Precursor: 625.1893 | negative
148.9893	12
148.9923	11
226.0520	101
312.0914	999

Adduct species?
[2M-H]-
Neutral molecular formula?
C14H19NO5S
What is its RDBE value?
6
Q: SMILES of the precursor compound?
COc1ccc2c(c1)CN(S(=O)(=O)CCCC(=O)O)CC2
Exam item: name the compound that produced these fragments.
4-[(7-methoxy-1,2,3,4-tetrahydroisoquinolin-2-yl)sulfonyl]butanoic acid
Instrument:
Bruker timsTOF Pro 2
CE:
20 eV
Collision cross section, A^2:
229.6
